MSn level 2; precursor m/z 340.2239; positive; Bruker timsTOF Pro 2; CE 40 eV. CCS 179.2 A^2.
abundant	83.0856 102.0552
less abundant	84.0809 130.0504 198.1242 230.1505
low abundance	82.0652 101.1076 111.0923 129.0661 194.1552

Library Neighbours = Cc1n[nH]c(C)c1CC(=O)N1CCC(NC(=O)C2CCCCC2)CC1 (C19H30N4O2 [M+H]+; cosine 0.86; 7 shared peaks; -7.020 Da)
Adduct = [M+H]+
Formula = C17H29N3O4
Fragments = 102.0552 C4H8NO2+; 84.0809 C5H10N+; 83.0856 C6H11+
Diagnostic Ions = 84.0809 = tetrahydropyridinium (piperidine type)
Smiles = COC(=O)N(C)CC(=O)NC1CCN(C(=O)C2CCCCC2)CC1
